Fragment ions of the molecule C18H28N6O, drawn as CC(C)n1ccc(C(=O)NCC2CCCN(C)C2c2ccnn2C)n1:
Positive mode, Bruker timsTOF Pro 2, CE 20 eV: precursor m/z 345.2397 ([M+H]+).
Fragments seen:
- MAJOR [>30%]: 345.240 314.198
- MODERATE [5-30%]: 192.150 180.150 137.071 110.097
- MINOR [<5%]: 263.187 166.098 161.108
